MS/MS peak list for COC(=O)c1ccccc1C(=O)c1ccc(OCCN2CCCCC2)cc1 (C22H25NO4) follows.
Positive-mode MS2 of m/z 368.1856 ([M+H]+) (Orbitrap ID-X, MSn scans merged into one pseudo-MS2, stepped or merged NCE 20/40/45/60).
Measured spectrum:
112.112(1.00) [C7H14N+];
368.186(0.31) [C22H26NO4+];
84.081(0.26) [C5H10N+];
56.049(0.14) [C3H6N+];
163.039(0.14) [C9H7O3+];
85.088(0.10) [C5H11N+];
69.070(0.08) [C5H9+];
95.049(0.06) [C6H7O+];
55.054(0.04) [C4H7+];
92.026(0.03) [C6H4O+];
251.070(0.03) [C16H11O3+];
44.049(0.03) [C2H6N+];
58.065(0.02) [C3H8N+];
41.039(0.02) [C3H5+];
217.067(0.02)
